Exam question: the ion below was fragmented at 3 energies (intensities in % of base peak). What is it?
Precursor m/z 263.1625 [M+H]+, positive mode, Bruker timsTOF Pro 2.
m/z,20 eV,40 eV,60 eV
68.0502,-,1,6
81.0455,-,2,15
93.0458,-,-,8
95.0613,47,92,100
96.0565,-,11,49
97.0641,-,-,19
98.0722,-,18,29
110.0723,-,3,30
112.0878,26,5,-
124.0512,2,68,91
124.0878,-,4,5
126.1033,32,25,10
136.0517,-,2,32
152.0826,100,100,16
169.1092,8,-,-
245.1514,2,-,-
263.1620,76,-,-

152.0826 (C7H10N3O+) is most intense at low collision energy but is overtaken by 95.0613 (C5H7N2+) at high collision energy.
{"fragments": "152.0826 C7H10N3O+; 136.0517 C6H6N3O+; 126.1033 C6H12N3+; 124.0512 C5H6N3O+; 112.0878 C5H10N3+; 110.0723 C5H8N3+; 98.0722 C4H8N3+; 96.0565 C4H6N3+", "formula": "C12H18N6O", "smiles": "c1(NC(=O)NCCc2cn[nH]c2)cc(CC)n(C)n1", "name": "3-(5-ethyl-1-methyl-1H-pyrazol-3-yl)-1-[2-(1H-pyrazol-4-yl)ethyl]urea"}
